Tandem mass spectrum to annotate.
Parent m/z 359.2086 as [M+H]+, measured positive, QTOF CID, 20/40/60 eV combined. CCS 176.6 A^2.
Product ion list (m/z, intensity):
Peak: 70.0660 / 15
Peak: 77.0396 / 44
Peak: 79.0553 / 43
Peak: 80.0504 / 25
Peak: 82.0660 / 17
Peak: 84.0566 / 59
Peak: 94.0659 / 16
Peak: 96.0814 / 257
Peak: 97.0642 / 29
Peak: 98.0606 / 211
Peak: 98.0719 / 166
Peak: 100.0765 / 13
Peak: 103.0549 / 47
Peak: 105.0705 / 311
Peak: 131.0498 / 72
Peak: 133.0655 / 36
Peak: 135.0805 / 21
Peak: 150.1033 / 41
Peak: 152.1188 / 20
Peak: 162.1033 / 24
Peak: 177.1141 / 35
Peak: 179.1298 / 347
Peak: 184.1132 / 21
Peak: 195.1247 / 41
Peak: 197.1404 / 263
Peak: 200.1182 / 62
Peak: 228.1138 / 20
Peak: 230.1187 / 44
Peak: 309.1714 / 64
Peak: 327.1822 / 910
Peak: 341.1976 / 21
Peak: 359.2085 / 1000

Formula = C19H26N4O3
Smiles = COCc1cccc(CC(=O)N2CCCC(O)(Cc3nncn3C)C2)c1
